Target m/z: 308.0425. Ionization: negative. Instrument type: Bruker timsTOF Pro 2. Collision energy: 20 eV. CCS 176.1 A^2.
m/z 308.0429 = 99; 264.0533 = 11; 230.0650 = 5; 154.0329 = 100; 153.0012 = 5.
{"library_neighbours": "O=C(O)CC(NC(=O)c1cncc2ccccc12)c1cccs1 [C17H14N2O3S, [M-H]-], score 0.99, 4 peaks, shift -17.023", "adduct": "[M-H]-", "formula": "C14H15NO3S2", "fragments": "264.0533 C13H14NOS2-; 154.0329 C7H8NOS-; 153.0012 C7H5O2S-", "smiles": "c1ccc(C(CC(=O)O)NC(=O)c2cc(C)sc2C)s1"}
